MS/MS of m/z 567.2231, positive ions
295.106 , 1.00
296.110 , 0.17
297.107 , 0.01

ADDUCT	[2M+Na]+
FORMULA	C15H16N2O3
FRAGMENTS	295.106 C15H16N2NaO3+
INSTRUMENT	Bruker timsTOF Pro 2
COLLISION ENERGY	20 eV
CCS	222.7
